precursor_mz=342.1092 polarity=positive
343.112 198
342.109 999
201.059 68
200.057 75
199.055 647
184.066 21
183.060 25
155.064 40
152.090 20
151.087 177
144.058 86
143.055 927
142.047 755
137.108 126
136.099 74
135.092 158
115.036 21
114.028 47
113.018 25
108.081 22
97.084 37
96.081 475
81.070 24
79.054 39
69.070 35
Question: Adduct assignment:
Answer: [M+H]+
Question: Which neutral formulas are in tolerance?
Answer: C15H17F2N3O2S (+2.8 ppm), C11H17F2N3O7 (-4.5 ppm), C10H18ClF2N7S (+5.3 ppm), C10H17F6N3OS (+6.7 ppm), C14H16F5NO3 (-9.1 ppm); 78 CHNOPSFCl formulas within 10 ppm
Question: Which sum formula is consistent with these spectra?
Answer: C15H17F2N3O2S
Question: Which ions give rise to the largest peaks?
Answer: 142.047 C7H6F2N+, 137.108 C8H13N2+, 135.092 C8H11N2+
Question: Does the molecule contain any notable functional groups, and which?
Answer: aniline nitrogen; sulfonamide; benzene ring; imidazole; aryl fluoride
Question: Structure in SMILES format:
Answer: C1(C)CCCc2nc(S(=O)(=O)N(C)c3ccc(F)c(F)c3)cn21
Question: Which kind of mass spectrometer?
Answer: Bruker timsTOF Pro 2
Question: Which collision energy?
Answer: stepped 20/40/60 eV
Question: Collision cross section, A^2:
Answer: 174.0
